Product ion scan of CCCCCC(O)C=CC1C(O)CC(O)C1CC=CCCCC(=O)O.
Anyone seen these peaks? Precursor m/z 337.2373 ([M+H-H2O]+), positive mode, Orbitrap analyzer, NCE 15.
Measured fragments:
301.216 100 "C20H29O2+", 319.227 38 "C20H31O3+", 265.216 36 "C17H29O2+", 283.205 28 "C20H27O+", 257.189 21 "C18H25O+", 115.038 14
275.199 10 "C18H27O2+", 263.200 8 "C17H27O2+", 239.181 7, 259.205 7 "C18H27O+", 255.210 6 "C19H27+", 337.237 6 "C20H33O4+"
247.205 6 "C17H27O+", 291.233 6 "C19H31O2+"
